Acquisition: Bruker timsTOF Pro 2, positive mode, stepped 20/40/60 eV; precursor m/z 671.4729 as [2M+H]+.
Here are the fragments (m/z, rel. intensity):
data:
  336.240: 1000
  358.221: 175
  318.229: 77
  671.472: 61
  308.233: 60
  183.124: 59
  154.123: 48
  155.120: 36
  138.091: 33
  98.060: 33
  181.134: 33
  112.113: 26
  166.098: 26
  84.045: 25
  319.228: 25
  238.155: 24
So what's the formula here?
C17H29N5O2
What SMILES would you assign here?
CC(C)CCn1cc(C(=O)NC2CCC(=O)NC2C(C)(C)C)nn1
